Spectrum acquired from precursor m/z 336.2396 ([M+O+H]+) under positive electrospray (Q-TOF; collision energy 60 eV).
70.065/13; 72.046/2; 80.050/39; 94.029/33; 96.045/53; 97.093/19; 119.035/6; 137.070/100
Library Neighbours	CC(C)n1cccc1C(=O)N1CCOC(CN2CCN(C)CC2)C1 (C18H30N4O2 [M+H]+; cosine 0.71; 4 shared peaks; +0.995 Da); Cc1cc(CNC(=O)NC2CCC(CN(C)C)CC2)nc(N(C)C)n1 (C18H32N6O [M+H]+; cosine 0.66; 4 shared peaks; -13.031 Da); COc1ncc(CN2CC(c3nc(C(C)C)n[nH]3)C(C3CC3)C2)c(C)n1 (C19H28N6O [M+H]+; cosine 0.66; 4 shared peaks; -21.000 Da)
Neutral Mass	319.2372
Formula	C17H29N5O
Smiles	COc1ncc(CN2CCN(C3CCCN(C)C3)CC2)c(C)n1
Name	2-methoxy-4-methyl-5-{[4-(1-methylpiperidin-3-yl)piperazin-1-yl]methyl}pyrimidine
